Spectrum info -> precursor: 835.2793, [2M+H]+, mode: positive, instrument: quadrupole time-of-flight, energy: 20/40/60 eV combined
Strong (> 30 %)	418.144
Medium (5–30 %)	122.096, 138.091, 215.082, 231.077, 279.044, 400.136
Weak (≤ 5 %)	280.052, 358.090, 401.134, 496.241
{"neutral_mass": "417.1358", "formula": "C20H23N3O5S", "fragments": "279.044 C12H11N2O4S+; 138.091 C8H12NO+; 122.096 C8H12N+", "groups": "amide, alcohol, sulfonamide, benzene ring, pyrrolidine", "smiles": "Cc1nc(C)c(C(=O)Nc2ccc(S(=O)(=O)N3CC4CC5CC4C3C5O)cc2)o1"}
